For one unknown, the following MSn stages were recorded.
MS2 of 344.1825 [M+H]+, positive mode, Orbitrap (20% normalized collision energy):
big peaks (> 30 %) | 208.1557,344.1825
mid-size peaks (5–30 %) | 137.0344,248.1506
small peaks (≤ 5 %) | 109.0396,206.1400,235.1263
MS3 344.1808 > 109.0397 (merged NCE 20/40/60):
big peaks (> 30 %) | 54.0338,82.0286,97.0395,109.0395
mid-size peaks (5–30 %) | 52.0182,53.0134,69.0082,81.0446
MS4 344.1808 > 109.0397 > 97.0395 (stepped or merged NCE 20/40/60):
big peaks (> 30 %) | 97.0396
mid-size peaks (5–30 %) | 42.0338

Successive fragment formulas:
C16H22N7O2+ -(C11H17N5O)-> C5H5N2O+ -(C)-> C4H5N2O+
- Write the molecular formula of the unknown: C16H21N7O2
- Which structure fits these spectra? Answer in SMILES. N1(c2ccc(N(C)C)nn2)CCN(C(=O)COc2ncccn2)CC1
